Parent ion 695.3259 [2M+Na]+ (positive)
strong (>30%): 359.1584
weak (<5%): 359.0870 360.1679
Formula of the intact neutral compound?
C17H24N2O5
What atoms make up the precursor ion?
C34H48N4NaO10+
Fragment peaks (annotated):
359.1584 C17H24N2NaO5+
MS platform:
Bruker timsTOF Pro 2
CE:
20 eV
CCS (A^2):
247.4
